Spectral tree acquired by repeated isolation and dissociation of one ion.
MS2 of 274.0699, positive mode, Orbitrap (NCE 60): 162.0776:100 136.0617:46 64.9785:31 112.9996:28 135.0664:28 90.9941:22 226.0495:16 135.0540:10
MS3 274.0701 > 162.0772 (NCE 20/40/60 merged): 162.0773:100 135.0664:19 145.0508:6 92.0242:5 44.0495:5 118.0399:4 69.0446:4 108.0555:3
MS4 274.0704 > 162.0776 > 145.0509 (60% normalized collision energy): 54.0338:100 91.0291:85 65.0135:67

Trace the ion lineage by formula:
C8H13N5O4P+ -(CH5O4P)-> C7H8N5+ -(H3N)-> C7H5N4+
Q: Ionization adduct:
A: [M+H]+
Q: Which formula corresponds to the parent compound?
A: C8H12N5O4P
Q: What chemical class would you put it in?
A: Organoheterocyclic compounds > Imidazopyrimidines > Purines and purine derivatives
Q: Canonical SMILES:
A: C(COCP(=O)(O)O)n1cnc2c(N)ncnc21
Q: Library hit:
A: Adefovir
